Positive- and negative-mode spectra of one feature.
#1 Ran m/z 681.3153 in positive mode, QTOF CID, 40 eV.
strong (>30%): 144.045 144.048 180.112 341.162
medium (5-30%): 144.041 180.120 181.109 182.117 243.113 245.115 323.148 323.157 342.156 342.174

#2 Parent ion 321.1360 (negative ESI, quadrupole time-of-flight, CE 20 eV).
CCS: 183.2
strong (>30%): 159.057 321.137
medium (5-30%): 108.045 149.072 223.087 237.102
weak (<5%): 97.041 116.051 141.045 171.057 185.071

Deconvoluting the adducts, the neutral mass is 340.1540 from 681.3153 as [2M+H]+, 340.1538 from 321.1360 as [M-H-H2O]-.
What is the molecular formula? C18H20N4O3. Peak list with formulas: from the [M-H-H2O]- precursor, 237.102 C15H13N2O-, 223.087 C14H11N2O-, 159.057 C9H7N2O-, 149.072 C8H9N2O-, 108.045 C6H6NO-. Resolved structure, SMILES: C1N(C(=O)c2cccc3cc[nH]c23)CCCC1(O)Cc1nc(C)no1.
